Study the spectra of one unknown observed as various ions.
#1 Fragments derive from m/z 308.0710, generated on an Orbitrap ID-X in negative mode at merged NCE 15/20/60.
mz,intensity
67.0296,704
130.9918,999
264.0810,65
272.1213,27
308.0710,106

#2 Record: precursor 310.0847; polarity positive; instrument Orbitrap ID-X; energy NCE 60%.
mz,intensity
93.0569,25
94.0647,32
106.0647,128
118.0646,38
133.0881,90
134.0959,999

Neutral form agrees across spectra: 309.0783 from 308.0710 as [M-H]-; 309.0774 from 310.0847 as [M+H]+.
From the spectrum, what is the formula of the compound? C13H15N3O4S. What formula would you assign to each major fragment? from the [M+H]+ precursor, 134.0959 C9H12N+, 133.0881 C9H11N+, 118.0646 C8H8N+, 94.0647 C6H8N+. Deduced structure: CC(C)(C(=O)O)c1ccc(NS(=O)(=O)c2cnc[nH]2)cc1.
